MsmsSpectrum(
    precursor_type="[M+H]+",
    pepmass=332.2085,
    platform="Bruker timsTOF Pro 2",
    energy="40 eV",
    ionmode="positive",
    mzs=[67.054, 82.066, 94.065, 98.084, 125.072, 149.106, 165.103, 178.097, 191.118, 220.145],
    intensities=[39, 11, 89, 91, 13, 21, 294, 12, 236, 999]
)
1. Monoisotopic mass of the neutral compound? 331.2008
2. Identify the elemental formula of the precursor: C17H26N5O2+
3. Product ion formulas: 220.145 C12H18N3O+, 191.118 C11H15N2O+, 165.103 C9H13N2O+, 98.084 C5H10N2+, 94.065 C6H8N+, 67.054 C5H7+
4. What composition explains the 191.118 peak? C11H15N2O+
5. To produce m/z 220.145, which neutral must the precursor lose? C5H8N2O
6. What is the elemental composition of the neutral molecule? C17H25N5O2
7. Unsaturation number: 8
8. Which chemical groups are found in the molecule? amide, tertiary amine, nitrile, piperazine
9. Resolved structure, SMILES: CC(C)c1noc(CN2CCN(C(=O)C3(C#N)CCCC3)CC2)n1
